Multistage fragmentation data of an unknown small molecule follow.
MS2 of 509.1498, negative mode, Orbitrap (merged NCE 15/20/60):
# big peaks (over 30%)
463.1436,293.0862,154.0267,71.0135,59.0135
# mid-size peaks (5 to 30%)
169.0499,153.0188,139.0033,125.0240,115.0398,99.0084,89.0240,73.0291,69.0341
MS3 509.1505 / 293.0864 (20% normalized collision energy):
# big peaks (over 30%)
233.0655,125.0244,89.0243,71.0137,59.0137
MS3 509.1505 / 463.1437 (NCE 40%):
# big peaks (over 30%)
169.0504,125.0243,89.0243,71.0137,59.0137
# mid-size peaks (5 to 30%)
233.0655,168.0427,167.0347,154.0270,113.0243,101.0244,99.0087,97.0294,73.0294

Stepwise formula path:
C20H29O15-, minus C9H12O6 gives C11H17O9-
C20H29O15-, minus CH2O2 gives C19H27O13-
Precursor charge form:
[M+HCOO]-
Identify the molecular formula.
C19H28O13
Resolved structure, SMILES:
COc1cc(OC2OC(COC3OCC(O)(CO)C3O)C(O)C(O)C2O)cc(OC)c1O
